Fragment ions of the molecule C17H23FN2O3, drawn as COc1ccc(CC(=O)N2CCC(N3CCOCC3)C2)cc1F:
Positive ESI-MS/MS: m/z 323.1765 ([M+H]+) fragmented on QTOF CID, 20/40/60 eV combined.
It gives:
tall: [139.056, 323.177]
medium: [129.103, 157.134, 236.109, 295.146]
short: [70.066, 112.076]
